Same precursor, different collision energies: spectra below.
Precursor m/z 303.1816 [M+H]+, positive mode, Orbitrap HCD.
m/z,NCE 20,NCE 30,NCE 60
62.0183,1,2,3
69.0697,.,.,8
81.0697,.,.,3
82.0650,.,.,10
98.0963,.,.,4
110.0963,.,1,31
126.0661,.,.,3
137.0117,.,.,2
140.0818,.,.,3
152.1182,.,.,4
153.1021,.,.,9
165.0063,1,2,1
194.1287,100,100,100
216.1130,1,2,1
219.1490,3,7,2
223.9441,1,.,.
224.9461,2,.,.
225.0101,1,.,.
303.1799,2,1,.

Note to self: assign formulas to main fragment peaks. 194.1287 C10H16N3O+; 110.0963 C7H12N+; 82.0650 C5H8N+
Neutral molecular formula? C16H22N4O2
What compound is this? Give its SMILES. Cc1nc(CN2CCC(COc3ccncc3C)CC2)no1
